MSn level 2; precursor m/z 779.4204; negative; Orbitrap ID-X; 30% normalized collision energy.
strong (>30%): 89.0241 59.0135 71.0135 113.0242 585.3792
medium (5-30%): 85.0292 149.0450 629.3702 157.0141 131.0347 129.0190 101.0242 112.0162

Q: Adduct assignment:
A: [M-H]-
Q: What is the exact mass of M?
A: 780.4296
Q: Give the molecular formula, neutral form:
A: C41H64O14
Q: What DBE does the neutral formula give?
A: 10
Q: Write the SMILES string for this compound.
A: CC1(C)CCC2(C(=O)O)CCC3(C)C(=CCC4C5(C)CCC(OC6OC(C(=O)O)C(OC7OCC(O)C(O)C7O)C(O)C6O)C(C)(C)C5CCC43C)C2C1O
